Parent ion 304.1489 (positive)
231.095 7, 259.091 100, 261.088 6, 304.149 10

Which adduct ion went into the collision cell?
[M+H]+
What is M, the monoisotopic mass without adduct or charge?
303.1405
Determine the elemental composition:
C16H21N3OS
Annotated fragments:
259.091 C14H15N2OS+; 231.095 C13H15N2S+
Functional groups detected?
amide, thioether, benzene ring, imidazole
Structure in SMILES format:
n1ccn(-c2cc(C)cc(C)c2)c1SC(C)C(=O)N(C)C
MS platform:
Bruker timsTOF Pro 2
CE:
20 eV
CCS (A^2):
174.6
